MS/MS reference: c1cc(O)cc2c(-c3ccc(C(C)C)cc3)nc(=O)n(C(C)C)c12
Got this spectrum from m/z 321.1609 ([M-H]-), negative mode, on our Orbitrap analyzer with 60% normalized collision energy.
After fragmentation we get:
Mass       Relative   Ion
--------------------------------
105.0213   2
133.0161   23
159.0191   100        C8H3N2O2-
263.0816   2          C16H11N2O2-
277.0971   4          C17H13N2O2-
278.1049   63         C17H14N2O2-
279.1128   3          C17H15N2O2-
